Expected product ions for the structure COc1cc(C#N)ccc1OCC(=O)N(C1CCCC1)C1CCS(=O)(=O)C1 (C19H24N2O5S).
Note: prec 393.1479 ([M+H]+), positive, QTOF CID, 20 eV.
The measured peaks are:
MAJOR (over 30%): 325.0848 [C14H17N2O5S+],216.1055 [C10H18NO2S+],162.0553 [C9H8NO2+],148.0429 [C5H10NO2S+]
MODERATE (5 to 30%): 393.1487 [C19H25N2O5S+],327.0830 [C17H15N2O3S+],307.0744 [C14H15N2O4S+],147.0318 [C8H5NO2+]
MINOR (up to 5%): 218.1019,189.0680,150.0391
CCS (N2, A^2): 197.7
